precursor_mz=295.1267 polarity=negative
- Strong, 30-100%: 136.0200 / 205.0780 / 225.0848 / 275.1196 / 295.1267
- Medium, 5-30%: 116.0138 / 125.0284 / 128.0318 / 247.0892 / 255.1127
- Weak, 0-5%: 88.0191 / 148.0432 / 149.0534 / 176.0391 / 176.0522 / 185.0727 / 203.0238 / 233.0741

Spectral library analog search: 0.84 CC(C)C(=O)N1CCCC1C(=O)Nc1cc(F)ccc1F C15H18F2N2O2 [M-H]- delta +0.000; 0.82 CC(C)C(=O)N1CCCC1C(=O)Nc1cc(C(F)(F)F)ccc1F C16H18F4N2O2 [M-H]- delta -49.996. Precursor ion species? [M-H]-. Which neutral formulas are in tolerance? C15H18F2N2O2 (+1.2 ppm), C10H16N8O3 (-1.9 ppm), C12H25ClN2O2S (+4.9 ppm), C10H18F6N2O (+5.6 ppm); 25 CHNOPSFCl formulas within 10 ppm. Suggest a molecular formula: C15H18F2N2O2. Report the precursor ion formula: C15H17F2N2O2-. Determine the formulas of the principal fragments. 275.1196 C15H16FN2O2-, 247.0892 C13H12FN2O2-, 225.0848 C11H11F2N2O-, 205.0780 C11H10FN2O-, 136.0200 C7H3FNO-. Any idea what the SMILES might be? CC(C)C(=O)N1CCCC1C(=O)Nc1ccc(F)cc1F. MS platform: Bruker timsTOF Pro 2. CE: 20/40/60 eV combined. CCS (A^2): 167.8.
